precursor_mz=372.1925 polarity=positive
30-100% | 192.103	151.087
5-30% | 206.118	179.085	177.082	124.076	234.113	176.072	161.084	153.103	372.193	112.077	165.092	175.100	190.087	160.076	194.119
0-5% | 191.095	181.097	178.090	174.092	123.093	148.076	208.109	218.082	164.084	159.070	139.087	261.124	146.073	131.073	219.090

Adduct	[M+H]+
Formula	C20H25N3O4
Smiles	COc1cc2c(cc1OC)CN(C(=O)Cn1cnc(C(C)C)cc1=O)CC2
Instrument	Bruker timsTOF Pro 2
Collision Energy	40 eV
Ccs	199.6
